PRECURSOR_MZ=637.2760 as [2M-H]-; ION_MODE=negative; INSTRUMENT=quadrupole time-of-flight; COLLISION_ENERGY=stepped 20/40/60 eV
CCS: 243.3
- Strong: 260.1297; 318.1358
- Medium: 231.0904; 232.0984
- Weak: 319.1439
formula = C17H21NO5
fragments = 318.1358 C17H20NO5-, 260.1297 C15H18NO3-, 232.0984 C13H14NO3-
smiles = CCOc1cc(C(=O)NC2CC=CCC2)ccc1OCC(=O)O
